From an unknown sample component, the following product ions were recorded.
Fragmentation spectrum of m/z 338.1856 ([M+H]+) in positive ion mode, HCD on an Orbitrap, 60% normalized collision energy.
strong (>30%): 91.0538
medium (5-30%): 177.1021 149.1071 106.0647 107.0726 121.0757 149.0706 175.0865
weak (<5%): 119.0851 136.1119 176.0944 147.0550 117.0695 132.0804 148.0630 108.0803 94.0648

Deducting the [M+H]+ adduct from the precursor gives 338.1856 - 1.0073 = 337.1783 Da.
Of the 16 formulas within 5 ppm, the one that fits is C20H23N3O2 (-2.1 ppm, RDBE 11).
Product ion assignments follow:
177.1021 C10H13N2O+, loss of C10H11NO
149.1071 C9H13N2+, loss of C11H11NO2
107.0726 C7H9N+, loss of C13H15N2O2
106.0647 C7H8N+, loss of C13H16N2O2
91.0538 C7H7+, loss of C13H17N3O2; benzyl/tropylium
Proposed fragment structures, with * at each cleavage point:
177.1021 *NC(=O)NCCCc1ccccc1
91.0538 *Cc1ccccc1
Note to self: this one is CCN1C(=O)Cc2cc(NC(=O)NCCCc3ccccc3)ccc21, C20H23N3O2.
